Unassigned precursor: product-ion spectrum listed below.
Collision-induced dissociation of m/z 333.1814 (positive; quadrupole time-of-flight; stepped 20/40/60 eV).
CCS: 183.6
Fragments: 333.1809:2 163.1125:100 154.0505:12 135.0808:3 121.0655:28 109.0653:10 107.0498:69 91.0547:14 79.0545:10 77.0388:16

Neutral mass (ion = [M+H]+): 333.1814 - 1.0073 = 332.1741 Da.
Candidates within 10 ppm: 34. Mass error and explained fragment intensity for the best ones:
C11H24N8O2S -0.5 ppm, 100%
C18H24N2O4 +1.6 ppm, 100%
C15H25FN2O5 -1.9 ppm, 100%
C13H25ClN6O2 +4.1 ppm, 100%
Rather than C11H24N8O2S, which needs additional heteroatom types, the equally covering C18H24N2O4 is selected (+1.6 ppm, RDBE 8).
Given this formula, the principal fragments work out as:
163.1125 C11H15O+, loss of C7H10N2O3
154.0505 C7H8NO3+, loss of C11H17NO
121.0655 C8H9O+, loss of C10H16N2O3
107.0498 C7H7O+, loss of C11H18N2O3
91.0547 C7H7+, loss of C11H18N2O4; benzyl/tropylium
79.0545 C6H7+, loss of C12H18N2O4
77.0388 C6H5+, loss of C12H20N2O4; phenyl
Fragment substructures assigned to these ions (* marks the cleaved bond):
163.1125 *Cc1ccccc1OCC(C)C
154.0505 *C(=O)CCN1C(=O)CCC1=O
121.0655 *COc1ccccc1C*
91.0547 *Cc1ccccc1*
Note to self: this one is CC(C)COc1ccccc1CNC(=O)CCN1C(=O)CCC1=O, C18H24N2O4.
Closely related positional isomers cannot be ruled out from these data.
